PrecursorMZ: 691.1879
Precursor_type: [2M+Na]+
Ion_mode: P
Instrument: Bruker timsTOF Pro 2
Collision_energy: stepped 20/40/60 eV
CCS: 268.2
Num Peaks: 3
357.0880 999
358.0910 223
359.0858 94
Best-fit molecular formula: C16H18N2O4S. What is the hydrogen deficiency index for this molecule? 9.
